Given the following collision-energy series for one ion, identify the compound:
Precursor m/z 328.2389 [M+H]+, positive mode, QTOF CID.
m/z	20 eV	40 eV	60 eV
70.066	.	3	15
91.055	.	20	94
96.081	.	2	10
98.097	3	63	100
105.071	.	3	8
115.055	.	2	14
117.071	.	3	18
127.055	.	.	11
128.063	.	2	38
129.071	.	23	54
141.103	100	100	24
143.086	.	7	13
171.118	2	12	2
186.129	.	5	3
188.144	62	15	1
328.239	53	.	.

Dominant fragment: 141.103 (C7H13N2O+) at low energy, 98.097 (C6H12N+) at high energy.
Formula	C20H29N3O
Name	(1R,3R,5S)-N-(1-methylpiperidin-3-yl)-3-phenyl-8-azabicyclo[3.2.1]octane-8-carboxamide
Smiles	CN1CCCC(NC(=O)N2C3CCC2CC(c2ccccc2)C3)C1
